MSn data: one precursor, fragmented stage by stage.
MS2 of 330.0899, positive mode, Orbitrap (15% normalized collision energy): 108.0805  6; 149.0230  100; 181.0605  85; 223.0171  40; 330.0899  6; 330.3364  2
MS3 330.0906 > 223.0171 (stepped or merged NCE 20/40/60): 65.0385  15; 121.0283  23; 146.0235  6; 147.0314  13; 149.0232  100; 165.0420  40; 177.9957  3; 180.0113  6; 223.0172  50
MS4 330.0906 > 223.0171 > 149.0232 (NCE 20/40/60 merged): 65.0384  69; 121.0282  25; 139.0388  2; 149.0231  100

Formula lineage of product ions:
C16H16N3O3S+ -(C7H9N)-> C9H7N2O3S+ -(CH2N2S)-> C8H5O3+
adduct	[M+H]+
formula	C16H15N3O3S
smiles	Cc1cccc(NC(=S)NNC(=O)c2ccc3c(c2)OCO3)c1
